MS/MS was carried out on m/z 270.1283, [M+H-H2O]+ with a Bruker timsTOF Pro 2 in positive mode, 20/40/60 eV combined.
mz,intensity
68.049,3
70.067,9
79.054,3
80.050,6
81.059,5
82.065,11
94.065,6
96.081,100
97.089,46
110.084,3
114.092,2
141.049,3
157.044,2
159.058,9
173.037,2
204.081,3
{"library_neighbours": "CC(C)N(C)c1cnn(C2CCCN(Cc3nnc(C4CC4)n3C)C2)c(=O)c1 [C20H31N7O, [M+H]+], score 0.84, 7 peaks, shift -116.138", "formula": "C12H21N3O3S", "fragments": "97.089 C6H11N+; 96.081 C6H10N+; 94.065 C6H8N+; 82.065 C5H8N+; 81.059 C5H7N+; 80.050 C5H6N+; 70.067 C4H8N+", "smiles": "C(O)(CN(C)S(=O)(=O)c1c[nH]c(C(C)C)n1)C1CC1"}
